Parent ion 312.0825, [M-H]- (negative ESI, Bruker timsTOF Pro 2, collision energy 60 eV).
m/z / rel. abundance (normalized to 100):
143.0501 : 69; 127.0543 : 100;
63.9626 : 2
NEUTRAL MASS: 313.0885
FORMULA: C16H15N3O2S
RDBE: 11
SMILES: C1CC1c1n[nH]c(CS(=O)(=O)c2ccc3ccccc3c2)n1
NAME: 3-cyclopropyl-5-[(naphthalene-2-sulfonyl)methyl]-1H-1,2,4-triazole
